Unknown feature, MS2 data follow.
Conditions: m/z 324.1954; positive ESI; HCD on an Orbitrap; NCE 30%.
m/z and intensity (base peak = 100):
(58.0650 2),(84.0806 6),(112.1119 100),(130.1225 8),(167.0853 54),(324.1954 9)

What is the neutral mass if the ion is [M+H]+? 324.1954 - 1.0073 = 323.1881 Da.
The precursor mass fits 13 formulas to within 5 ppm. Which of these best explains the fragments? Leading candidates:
C11H23F2N7O2 0.0 ppm, 100%
C21H25NO2 -1.3 ppm, 100%
C12H27FN5O2P -1.6 ppm, 100%
Tie-break: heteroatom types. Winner C21H25NO2 (-1.3 ppm, RDBE 10); runner-up C11H23F2N7O2 needs more element kinds.
Working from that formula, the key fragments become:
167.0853 C13H11+, loss of C8H15NO2
130.1225 C7H16NO+, loss of C14H10O
112.1119 C7H14N+, loss of C14H12O2
84.0806 C5H10N+, loss of C16H16O2; tetrahydropyridinium (piperidine type)
These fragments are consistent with piperidolate, C21H25NO2 (CCN1CCCC(OC(=O)C(c2ccccc2)c2ccccc2)C1).
Compound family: Benzene and substituted derivatives / Diphenylmethanes
